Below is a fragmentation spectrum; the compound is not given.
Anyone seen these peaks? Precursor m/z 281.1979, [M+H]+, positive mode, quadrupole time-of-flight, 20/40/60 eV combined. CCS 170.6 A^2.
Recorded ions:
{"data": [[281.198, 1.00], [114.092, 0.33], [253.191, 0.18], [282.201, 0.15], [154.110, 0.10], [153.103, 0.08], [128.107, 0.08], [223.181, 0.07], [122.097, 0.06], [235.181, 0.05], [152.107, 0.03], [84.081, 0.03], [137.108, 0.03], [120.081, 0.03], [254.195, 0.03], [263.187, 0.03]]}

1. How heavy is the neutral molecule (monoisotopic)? 280.1899
2. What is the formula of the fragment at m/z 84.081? C5H10N+
3. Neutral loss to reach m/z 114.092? C8H13N3O
4. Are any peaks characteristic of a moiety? 84.081 = tetrahydropyridinium (piperidine type)
5. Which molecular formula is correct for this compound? C14H24N4O2
6. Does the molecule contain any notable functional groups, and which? alcohol; tertiary amine; piperidine
7. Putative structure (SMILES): c1(CN2CCC(O)CC2)cn(CC2(CC)COC2)nn1
